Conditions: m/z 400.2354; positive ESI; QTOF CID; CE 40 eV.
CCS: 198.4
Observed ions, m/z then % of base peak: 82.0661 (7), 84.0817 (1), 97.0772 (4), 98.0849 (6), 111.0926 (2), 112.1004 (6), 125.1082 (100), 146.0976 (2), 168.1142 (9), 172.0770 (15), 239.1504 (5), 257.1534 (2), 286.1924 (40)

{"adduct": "[M+H]+", "neutral_mass": "399.2270", "formula": "C21H29N5O3", "smiles": "COCc1noc(C(C)N2CCN(CC(=O)N3CCCc4ccccc43)CC2)n1"}
